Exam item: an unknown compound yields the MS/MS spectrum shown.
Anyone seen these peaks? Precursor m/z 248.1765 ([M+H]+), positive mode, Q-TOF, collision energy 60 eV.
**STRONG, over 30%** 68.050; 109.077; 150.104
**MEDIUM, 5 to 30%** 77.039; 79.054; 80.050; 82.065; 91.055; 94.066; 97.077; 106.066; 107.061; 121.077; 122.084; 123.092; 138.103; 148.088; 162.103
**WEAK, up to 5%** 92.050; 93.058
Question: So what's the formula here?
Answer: C14H21N3O
Question: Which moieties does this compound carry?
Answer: aniline nitrogen, pyrrolidine, pyrimidine
Question: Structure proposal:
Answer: Cc1nc(C)c(C)c(N2CCC3(CCOC3)C2)n1
Question: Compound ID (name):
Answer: 7-(2,5,6-trimethylpyrimidin-4-yl)-2-oxa-7-azaspiro[4.4]nonane
